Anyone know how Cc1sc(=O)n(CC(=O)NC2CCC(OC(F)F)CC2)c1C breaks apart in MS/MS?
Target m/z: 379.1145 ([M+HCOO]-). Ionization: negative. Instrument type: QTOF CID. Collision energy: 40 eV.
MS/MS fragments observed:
{333.1090, 10} (C14H19F2N2O3S-); {311.1370, 2}; {265.1013, 100} (C13H17N2O2S-); {179.0819, 4}; {168.0127, 91} (C7H6NO2S-); {140.0185, 17}; {128.0170, 40}; {108.0449, 38}; {85.0103, 15}
